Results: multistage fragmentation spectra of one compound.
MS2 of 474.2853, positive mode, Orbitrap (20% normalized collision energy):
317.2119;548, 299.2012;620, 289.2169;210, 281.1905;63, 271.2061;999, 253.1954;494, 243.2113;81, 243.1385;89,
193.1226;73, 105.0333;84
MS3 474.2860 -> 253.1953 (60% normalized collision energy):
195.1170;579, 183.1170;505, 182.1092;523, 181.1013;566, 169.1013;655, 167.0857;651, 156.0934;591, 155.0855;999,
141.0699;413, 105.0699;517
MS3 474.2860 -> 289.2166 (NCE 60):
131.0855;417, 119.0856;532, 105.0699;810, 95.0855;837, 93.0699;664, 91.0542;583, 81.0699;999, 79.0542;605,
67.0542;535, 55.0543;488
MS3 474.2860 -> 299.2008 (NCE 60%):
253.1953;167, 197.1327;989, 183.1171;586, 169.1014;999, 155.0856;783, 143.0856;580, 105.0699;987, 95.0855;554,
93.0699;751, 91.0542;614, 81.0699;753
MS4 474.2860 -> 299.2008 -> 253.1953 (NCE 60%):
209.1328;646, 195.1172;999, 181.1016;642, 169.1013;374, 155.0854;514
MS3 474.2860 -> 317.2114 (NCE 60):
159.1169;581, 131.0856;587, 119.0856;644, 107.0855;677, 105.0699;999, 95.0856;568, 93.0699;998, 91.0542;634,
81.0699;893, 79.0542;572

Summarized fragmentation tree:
C27H40NO6+ -(C8H15NO6)-> C19H25+
C27H40NO6+ -(C8H11NO4)-> C19H29O2+
C27H40NO6+ -(C7H13NO4)-> C20H27O2+ -(CH2O2)-> C19H25+
C27H40NO6+ -(C7H11NO3)-> C20H29O3+
- Adduct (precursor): [M+NH4]+
- Candidate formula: C27H36O6
- Deduced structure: C=C1C(O)C(OC(=O)c2ccccc2)C2C(C)(C(=O)O)CCCC2(C)C1CCC(C)=CCO
- Occurrence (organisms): Scoparia dulcis
